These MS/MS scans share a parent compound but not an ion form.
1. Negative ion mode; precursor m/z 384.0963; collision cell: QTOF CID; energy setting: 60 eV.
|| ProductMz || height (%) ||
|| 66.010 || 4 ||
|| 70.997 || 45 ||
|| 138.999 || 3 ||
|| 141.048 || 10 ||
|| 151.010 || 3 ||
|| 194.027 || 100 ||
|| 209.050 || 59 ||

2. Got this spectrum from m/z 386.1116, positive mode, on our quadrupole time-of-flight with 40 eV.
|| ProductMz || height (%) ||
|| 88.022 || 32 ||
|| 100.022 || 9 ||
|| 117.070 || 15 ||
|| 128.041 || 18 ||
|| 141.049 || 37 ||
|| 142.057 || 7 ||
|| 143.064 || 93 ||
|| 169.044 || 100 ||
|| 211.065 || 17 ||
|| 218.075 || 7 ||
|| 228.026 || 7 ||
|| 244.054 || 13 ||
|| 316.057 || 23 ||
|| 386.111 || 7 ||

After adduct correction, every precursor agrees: 385.1036 from 384.0963 as [M-H]-, 385.1043 from 386.1116 as [M+H]+.
1. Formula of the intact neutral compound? C18H19N5OS2
2. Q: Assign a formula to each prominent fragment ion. from the [M+H]+ precursor, 169.044 C7H9N2OS+; 143.064 C6H11N2S+; 141.049 C6H9N2S+; 128.041 C5H8N2S+; 117.070 C9H9+
3. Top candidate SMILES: Cc1nc(N(C)C)sc1C(=O)Nc1nnc(C2(c3ccccc3)CC2)s1
